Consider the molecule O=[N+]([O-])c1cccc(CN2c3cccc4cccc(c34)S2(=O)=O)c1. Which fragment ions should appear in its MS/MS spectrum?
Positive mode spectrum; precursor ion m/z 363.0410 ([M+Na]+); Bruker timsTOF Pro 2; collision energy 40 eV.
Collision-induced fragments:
89.0384:8 90.0456:8 91.0495:5 105.0320:4 136.0402:100 137.0370:5 156.0865:9 175.0225:4 219.0243:4 258.0699:5
Collision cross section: 179.9
